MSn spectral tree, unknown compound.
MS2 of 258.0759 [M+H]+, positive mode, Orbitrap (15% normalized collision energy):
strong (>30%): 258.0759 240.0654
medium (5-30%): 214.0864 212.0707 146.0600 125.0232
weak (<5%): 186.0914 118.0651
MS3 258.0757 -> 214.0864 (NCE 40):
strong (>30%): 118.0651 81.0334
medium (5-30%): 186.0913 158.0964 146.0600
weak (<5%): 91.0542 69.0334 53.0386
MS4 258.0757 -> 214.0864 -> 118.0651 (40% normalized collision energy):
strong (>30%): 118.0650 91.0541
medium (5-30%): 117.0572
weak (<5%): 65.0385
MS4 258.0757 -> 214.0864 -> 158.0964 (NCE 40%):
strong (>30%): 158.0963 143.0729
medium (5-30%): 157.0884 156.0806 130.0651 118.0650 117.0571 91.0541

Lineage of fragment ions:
C14H12NO4+ -(CO2)-> C13H12NO2+ -(C5H4O2)-> C8H8N+
C14H12NO4+ -(CO2)-> C13H12NO2+ -(C2O2)-> C11H12N+
1. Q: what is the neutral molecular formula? C14H11NO4
2. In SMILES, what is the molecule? O=C(O)c1occc1CN1C(=O)Cc2ccccc21
